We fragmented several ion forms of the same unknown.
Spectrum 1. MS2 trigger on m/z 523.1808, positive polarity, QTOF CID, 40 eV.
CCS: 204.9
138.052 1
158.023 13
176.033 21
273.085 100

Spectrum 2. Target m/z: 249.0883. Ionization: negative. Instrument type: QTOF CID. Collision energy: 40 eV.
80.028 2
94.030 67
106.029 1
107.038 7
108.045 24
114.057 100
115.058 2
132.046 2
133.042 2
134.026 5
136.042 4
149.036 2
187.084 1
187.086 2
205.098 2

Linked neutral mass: 250.0958 from 523.1808 as [2M+Na]+; 250.0956 from 249.0883 as [M-H]-
Q: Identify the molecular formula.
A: C12H14N2O4
Q: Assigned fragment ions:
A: from the [2M+Na]+ precursor, 273.085 C12H14N2NaO4+, 158.023 C9H4NO2+
Q: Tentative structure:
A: O=C(O)C1CCCN1C(=O)Cn1ccccc1=O
Q: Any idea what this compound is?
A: (2R)-1-[2-(2-oxo-1,2-dihydropyridin-1-yl)acetyl]pyrrolidine-2-carboxylic acid
